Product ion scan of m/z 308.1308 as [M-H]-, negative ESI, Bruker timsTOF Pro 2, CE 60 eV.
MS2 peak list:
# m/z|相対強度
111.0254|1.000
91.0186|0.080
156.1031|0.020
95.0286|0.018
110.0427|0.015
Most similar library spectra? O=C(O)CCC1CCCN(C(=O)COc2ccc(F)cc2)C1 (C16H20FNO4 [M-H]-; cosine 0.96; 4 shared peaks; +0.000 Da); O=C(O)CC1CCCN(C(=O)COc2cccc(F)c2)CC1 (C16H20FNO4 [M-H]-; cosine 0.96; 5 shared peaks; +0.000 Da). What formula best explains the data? C16H20FNO4. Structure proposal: O=C(O)CC1CCCN(C(=O)COc2ccccc2F)CC1. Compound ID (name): 2-{1-[2-(2-fluorophenoxy)acetyl]azepan-4-yl}acetic acid.
